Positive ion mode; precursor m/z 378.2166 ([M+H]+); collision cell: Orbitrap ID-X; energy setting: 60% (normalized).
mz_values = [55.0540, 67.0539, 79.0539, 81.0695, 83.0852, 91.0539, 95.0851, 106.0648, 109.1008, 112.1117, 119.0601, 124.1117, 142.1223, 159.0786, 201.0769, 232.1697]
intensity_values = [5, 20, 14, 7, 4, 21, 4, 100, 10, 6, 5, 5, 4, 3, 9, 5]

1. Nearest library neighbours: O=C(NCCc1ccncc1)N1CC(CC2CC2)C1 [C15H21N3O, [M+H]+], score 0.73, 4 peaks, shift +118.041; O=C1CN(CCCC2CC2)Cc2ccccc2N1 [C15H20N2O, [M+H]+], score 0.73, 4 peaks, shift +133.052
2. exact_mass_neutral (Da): 377.2103
3. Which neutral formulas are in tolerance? C12H29F2N5O6 (+1.9 ppm), C23H27N3O2 (-2.7 ppm), C16H32F4NO2P (-3.6 ppm), C16H32N3O5P (+3.6 ppm), C19H23N9 (+4.5 ppm); 22 CHNOPSFCl formulas within 5 ppm
4. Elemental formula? C23H27N3O2
5. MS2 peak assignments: 109.1008 C8H13+; 106.0648 C7H8N+; 91.0539 C7H7+; 79.0539 C6H7+; 67.0539 C5H7+
6. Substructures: amide, alcohol, benzene ring, imidazole
7. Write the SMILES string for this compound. O=C(NC1CCCCCC1CO)C(c1ccccc1)n1cnc2ccccc21
